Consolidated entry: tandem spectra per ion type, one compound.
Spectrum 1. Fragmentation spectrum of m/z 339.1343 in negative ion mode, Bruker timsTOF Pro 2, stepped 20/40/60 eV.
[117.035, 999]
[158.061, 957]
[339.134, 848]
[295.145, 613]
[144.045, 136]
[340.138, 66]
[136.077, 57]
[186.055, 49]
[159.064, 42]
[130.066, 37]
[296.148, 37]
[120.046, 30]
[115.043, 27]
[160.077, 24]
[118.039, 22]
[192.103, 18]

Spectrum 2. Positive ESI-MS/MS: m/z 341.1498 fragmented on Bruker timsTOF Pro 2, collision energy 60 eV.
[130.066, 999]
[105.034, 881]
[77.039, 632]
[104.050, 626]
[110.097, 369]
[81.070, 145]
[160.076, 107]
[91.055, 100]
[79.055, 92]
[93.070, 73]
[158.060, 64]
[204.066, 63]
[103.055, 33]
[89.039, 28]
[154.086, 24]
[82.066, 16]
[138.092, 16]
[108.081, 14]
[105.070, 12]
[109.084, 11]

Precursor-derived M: 340.1416 from 339.1343 as [M-H]-, 340.1425 from 341.1498 as [M+H]+.
1. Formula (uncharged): C19H20N2O4
2. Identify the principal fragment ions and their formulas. from the [M-H]- precursor, 295.145 C18H19N2O2-, 158.061 C10H8NO-, 144.045 C9H6NO-, 136.077 C8H10NO-, 117.035 C8H5O-
3. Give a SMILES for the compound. Cc1nc(-c2ccccc2)oc1C(=O)N1CC2CCCC2C1C(=O)O
4. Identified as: 2-(4-methyl-2-phenyl-1,3-oxazole-5-carbonyl)-octahydrocyclopenta[c]pyrrole-1-carboxylic acid
